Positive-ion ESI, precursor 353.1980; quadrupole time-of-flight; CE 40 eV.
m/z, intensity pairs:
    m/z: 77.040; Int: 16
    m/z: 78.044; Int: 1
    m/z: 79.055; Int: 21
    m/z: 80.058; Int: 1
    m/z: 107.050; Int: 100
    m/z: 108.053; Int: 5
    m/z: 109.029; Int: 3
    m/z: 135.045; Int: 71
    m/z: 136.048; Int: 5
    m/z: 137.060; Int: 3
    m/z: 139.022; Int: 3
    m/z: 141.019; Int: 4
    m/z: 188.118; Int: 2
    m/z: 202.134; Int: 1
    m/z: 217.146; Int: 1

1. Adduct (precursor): [M+H]+
2. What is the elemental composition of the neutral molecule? C20H24N4O2
3. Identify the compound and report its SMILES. O=C(c1ccoc1C1CC1)N1CC(c2nc(C3CC3)n[nH]2)C(C2CC2)C1
